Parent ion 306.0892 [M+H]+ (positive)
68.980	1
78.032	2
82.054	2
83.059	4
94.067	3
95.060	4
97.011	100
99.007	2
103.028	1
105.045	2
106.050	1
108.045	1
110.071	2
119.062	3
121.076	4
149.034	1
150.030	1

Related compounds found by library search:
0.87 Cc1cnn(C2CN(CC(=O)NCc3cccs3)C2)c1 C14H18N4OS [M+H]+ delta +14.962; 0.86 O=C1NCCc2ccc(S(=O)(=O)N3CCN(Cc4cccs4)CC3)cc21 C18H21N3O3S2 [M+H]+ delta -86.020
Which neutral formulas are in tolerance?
C15H8FN7 (-2.0 ppm), C14H15N3O3S (-4.9 ppm), C8H13FN7O3P (+5.8 ppm), C9H21ClFN3OS2 (+6.8 ppm), C10H18ClF2NO5 (-7.3 ppm); 54 CHNOPSFCl formulas within 10 ppm
Write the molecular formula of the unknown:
C14H15N3O3S
Note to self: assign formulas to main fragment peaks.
121.076 C7H9N2+; 97.011 C5H5S+; 95.060 C5H7N2+
Q: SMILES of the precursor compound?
C1(c2cnn(C)c2)C(C(=O)O)CC(=O)N1Cc1ccsc1
MS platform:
Bruker timsTOF Pro 2
Energy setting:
60 eV
CCS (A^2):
165.8
